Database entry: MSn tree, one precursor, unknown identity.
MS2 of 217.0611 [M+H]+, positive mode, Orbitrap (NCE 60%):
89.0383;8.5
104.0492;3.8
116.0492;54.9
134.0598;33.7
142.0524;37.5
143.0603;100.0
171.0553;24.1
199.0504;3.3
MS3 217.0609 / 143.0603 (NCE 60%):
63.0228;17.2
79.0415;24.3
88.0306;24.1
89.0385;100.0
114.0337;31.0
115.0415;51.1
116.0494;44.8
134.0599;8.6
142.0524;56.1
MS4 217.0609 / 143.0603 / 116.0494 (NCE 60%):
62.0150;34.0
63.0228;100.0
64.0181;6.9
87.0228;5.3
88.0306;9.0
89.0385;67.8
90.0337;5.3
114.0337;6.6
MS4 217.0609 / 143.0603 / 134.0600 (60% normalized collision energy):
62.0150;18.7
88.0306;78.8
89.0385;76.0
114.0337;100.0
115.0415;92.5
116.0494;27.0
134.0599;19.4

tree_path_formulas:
C11H9N2O3+, minus C2H2O3 gives C9H7N2+, minus CHN gives C8H6N+
{"formula": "C11H8N2O3", "smiles": "O=C(O)c1ccc(-c2cccnc2)[nH]c1=O"}
